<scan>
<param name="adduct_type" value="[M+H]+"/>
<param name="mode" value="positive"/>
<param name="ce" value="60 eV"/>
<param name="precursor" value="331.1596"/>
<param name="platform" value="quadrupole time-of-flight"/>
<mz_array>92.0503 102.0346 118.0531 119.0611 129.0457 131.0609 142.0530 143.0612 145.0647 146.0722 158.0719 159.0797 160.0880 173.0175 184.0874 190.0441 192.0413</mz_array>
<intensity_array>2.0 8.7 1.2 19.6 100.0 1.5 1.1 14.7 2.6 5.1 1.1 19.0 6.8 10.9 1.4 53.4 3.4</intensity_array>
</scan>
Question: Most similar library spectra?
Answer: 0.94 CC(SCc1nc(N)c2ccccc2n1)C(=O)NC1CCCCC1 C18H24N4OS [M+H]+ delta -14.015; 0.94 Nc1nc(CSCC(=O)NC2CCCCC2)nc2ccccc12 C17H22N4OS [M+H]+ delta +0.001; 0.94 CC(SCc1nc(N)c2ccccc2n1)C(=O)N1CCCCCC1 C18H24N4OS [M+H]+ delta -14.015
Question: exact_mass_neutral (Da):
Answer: 330.1514
Question: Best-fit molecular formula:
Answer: C17H22N4OS
Question: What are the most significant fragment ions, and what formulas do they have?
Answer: 190.0441 C9H8N3S+; 143.0612 C9H7N2+; 129.0457 C8H5N2+
Question: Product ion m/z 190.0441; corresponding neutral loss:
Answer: C8H15NO
Question: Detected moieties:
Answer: amide, thioether, benzene ring, pyrimidine
Question: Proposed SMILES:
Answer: CC(SCc1nc(N)c2ccccc2n1)C(=O)NC1CCCC1
